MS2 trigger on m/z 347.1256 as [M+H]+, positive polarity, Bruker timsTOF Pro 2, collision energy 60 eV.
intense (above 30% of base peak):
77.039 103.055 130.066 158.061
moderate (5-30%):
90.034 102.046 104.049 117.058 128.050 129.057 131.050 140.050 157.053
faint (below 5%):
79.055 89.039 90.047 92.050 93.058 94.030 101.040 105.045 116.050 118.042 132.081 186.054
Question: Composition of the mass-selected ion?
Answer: C18H15N6O2+
Question: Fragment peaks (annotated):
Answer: 158.061 C10H8NO+, 140.050 C10H6N+, 130.066 C9H8N+, 129.057 C9H7N+, 128.050 C9H6N+, 117.058 C8H7N+, 104.049 C7H6N+, 77.039 C6H5+
Question: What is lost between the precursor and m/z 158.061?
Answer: C8H7N5O
Question: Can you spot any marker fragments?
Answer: 77.039 = phenyl
Question: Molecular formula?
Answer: C18H14N6O2
Question: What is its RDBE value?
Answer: 15
Question: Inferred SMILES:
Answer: Cc1nc(-c2ccco2)ccc1C(=O)Nc1cccc(-n2cnnn2)c1
